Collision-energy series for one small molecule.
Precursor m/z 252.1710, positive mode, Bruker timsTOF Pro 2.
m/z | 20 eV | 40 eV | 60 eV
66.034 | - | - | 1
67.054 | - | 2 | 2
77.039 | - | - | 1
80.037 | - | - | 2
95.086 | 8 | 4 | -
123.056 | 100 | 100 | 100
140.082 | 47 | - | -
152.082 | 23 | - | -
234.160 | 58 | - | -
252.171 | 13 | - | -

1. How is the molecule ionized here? [M+H]+
2. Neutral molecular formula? C13H21N3O2
3. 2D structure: Cc1cc(C(=O)NCC2CCCCC2O)nn1C
